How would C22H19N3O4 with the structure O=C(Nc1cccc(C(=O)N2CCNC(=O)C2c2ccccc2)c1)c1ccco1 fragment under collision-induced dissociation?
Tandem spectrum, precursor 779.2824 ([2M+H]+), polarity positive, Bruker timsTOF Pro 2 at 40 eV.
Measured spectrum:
BEGIN PEAKS
214.052,12 = C12H8NO3+
257.092,6 = C14H13N2O3+
319.109,2 = C19H15N2O3+
362.150,31 = C21H20N3O3+
390.144,100 = C22H20N3O4+
END PEAKS
